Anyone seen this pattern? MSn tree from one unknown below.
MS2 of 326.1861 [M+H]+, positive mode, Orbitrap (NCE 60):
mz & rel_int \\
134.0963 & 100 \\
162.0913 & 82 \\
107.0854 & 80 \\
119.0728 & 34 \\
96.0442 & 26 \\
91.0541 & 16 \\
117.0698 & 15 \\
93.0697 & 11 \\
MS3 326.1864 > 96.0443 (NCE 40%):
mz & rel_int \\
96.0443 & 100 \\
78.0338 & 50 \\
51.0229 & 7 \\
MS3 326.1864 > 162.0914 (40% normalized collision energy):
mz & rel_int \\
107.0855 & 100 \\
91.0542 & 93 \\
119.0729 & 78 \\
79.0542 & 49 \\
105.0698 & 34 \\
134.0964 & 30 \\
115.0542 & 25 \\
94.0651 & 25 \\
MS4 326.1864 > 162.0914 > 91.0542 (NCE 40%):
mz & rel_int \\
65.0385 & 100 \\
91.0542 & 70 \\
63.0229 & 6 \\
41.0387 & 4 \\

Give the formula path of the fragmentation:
C19H24N3O2+ -(C14H18N2O)-> C5H6NO+
C19H24N3O2+ -(C9H12N2O)-> C10H12NO+
formula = C19H23N3O2
smiles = Cc1nc(C(C)C)ccc1C(=O)N1CCC(Oc2ccccn2)C1
